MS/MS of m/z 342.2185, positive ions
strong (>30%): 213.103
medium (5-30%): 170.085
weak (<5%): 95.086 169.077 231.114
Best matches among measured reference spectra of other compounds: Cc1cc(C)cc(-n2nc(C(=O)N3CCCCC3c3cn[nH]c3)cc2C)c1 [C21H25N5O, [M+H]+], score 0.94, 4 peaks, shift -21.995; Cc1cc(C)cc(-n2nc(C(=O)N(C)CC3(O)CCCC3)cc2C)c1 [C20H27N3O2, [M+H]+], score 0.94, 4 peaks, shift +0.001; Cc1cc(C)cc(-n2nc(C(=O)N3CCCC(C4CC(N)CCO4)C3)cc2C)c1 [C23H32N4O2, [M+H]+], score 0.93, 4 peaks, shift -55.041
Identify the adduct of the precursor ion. [M+H]+
How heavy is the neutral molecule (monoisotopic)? 341.2103
Which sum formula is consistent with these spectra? C20H27N3O2
Note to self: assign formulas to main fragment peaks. 213.103 C13H13N2O+, 170.085 C11H10N2+
Structure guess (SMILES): Cc1cc(C)cc(-n2nc(C(=O)NC3CCC(CO)CC3)cc2C)c1
Can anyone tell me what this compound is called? 1-(3,5-dimethylphenyl)-5-methyl-N-[(1r,4r)-4-(hydroxymethyl)cyclohexyl]-1H-pyrazole-3-carboxamide
Instrument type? Bruker timsTOF Pro 2
Collision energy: 40 eV
Collision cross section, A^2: 198.9
